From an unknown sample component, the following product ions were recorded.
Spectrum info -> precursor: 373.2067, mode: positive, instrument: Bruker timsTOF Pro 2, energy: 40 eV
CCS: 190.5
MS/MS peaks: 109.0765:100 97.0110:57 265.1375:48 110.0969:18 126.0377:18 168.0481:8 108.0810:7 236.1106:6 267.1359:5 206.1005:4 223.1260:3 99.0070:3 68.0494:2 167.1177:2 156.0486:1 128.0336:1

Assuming [M+H]+, what neutral mass results? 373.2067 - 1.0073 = 372.1994 Da.
formula_candidates=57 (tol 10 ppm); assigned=C20H28N4OS; error=+2.8 ppm; rdbe=9
Reading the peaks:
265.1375 C14H21N2OS+, loss of C6H8N2
168.0481 C8H10NOS+, loss of C12H19N3
126.0377 C6H8NS+, loss of C14H21N3O
110.0969 C7H12N+, loss of C13H17N3OS
109.0765 C6H9N2+, loss of C14H20N2OS
108.0810 C7H10N+, loss of C13H19N3OS
97.0110 C5H5S+, loss of C15H24N4O
Fragment-to-structure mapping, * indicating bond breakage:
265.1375 *N1CCC2(CC1)CC2N(Cc1ccsc1)C(C)=O
168.0481 *C(*)N(Cc1ccsc1)C(C)=O
110.0969 *C1CC12CCN(*)CC2
109.0765 *Cc1c(C)n[nH]c1C
Answer: C20H28N4OS, CC(=O)N(Cc1ccsc1)C1CC12CCN(Cc1c(C)n[nH]c1C)CC2
